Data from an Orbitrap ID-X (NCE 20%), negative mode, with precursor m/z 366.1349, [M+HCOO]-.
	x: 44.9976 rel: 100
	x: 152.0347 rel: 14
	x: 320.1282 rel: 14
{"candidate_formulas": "C20H19NO3 (+0.6 ppm), C12H20F5NO3 (+1.1 ppm), C10H17F2N7O3 (+1.9 ppm), C14H25Cl2N3O (-2.4 ppm), C15H19F4NO2 (+4.7 ppm); 20 CHNOPSFCl formulas within 5 ppm", "formula": "C20H19NO3", "fragments": "320.1282 C20H18NO3-, 152.0347 C7H6NO3-", "groups": "amide; alcohol; benzene ring; furan", "smiles": "c1ccccc1-c1ccc(CC(=O)NCC(O)c2ccoc2)cc1"}
